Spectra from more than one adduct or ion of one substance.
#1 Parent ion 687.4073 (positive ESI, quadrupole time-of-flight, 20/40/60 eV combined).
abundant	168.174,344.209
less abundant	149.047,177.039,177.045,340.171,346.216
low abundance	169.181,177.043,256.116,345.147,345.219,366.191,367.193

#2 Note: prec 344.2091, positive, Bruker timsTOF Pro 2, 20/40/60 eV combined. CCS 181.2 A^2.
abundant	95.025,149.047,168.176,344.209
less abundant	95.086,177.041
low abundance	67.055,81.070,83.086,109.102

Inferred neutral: 343.2000 from 687.4073 as [2M+H]+, 343.2018 from 344.2091 as [M+H]+
What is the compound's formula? C18H25N5O2. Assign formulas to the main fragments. from the [M+H]+ precursor, 177.041 C7H5N4O2+; 168.176 C11H22N+; 149.047 C6H5N4O+; 109.102 C8H13+; 95.086 C7H11+. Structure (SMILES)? O=C(Cn1ncn2nccc2c1=O)N1CCCC2(CCCCCC2)C1.
